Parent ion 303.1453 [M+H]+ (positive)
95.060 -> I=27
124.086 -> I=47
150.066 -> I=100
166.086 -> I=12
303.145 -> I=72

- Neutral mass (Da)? 302.1379
- Assigned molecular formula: C15H18N4O3
- Top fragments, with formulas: 150.066 C7H8N3O+, 124.086 C6H10N3+, 95.060 C5H7N2+
- SMILES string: COc1ccc(NC(=O)N2CCc3nc[nH]c3C2)cc1OC
- Name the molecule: N-(3,4-DIMETHOXYPHENYL)-1H,4H,5H,6H,7H-IMIDAZO[4,5-C]PYRIDINE-5-CARBOXAMIDE
- MS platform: Orbitrap ID-X
- Energy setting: 20% (normalized)
